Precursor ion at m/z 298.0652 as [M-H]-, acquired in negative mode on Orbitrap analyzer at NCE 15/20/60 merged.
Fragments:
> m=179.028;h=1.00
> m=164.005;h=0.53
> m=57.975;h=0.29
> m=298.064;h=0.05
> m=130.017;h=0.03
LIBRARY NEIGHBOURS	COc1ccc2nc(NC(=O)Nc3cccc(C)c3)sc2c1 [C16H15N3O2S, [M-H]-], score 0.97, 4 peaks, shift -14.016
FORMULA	C15H13N3O2S
CLASS	Benzenoids > Benzene and substituted derivatives > N-phenylureas
NAME	Frentizole
SMILES	COc1ccc2nc(NC(=O)Nc3ccccc3)sc2c1
